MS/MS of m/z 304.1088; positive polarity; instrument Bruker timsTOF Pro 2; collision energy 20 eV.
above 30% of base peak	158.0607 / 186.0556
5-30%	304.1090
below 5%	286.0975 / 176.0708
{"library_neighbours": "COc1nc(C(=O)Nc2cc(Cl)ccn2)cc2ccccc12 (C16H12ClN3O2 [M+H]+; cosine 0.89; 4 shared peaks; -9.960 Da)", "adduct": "[M+H]+", "candidate_formulas": "C15H14FN3O3 (-1.3 ppm), C18H13N3O2 (+2.5 ppm), C8H20ClFN5O2P (-3.9 ppm), C9H20Cl2FN5O (-4.5 ppm), C12H21ClF3NS (-6.6 ppm); 44 CHNOPSFCl formulas within 10 ppm", "formula": "C18H13N3O2", "fragments": "186.0556 C11H8NO2+, 158.0607 C10H8NO+", "smiles": "COc1ccc2nc(C(=O)Nc3ccc(C#N)cc3)ccc2c1"}
